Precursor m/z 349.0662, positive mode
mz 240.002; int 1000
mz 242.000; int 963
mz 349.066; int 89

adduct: [M+H]+
formula: C15H17BrN4O
smiles: Cc1cc(Br)cc(C(=O)NCCn2cnnc2C2CC2)c1
instrument: Bruker timsTOF Pro 2
collision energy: 20 eV
ccs: 177.8
